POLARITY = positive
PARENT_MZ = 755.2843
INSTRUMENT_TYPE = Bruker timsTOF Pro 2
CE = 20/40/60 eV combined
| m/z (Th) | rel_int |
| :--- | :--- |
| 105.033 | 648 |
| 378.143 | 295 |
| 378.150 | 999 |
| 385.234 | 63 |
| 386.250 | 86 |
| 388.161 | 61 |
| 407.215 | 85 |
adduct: [2M+H]+
neutral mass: 377.1376
formula: C21H19N3O4
precursor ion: C42H39N6O8+
fragments: 105.033 C7H5O+
diagnostic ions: 105.033 = benzoyl
smiles: C1CN(C(=O)CN2C(=O)c3ccccc3C2=O)CCN1C(=O)c1ccccc1
